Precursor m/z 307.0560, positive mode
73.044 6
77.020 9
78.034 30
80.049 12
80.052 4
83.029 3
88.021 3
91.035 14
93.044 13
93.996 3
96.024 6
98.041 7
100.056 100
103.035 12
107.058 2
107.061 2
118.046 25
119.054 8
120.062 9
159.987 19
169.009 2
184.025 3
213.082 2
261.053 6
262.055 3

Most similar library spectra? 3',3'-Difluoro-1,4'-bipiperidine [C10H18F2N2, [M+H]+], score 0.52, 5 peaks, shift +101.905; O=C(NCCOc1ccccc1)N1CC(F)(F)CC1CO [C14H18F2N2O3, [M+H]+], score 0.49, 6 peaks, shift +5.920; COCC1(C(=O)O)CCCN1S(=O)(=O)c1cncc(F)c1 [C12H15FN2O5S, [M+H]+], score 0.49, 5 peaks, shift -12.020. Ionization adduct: [M+H]+. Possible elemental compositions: C11H12F2N2O4S (+0.5 ppm), C10H10F3N4O2P (-2.0 ppm), C11H15O8P (-5.7 ppm), C9H18Cl2FN2O2P (+6.6 ppm); 82 CHNOPSFCl formulas within 10 ppm. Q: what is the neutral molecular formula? C11H12F2N2O4S. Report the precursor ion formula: C11H13F2N2O4S+. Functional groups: carboxylic acid, sulfonamide, pyridine. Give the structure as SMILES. O=C(O)c1ccc(S(=O)(=O)NCCC2CC2(F)F)cn1. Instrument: Bruker timsTOF Pro 2. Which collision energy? 40 eV. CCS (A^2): 160.4.
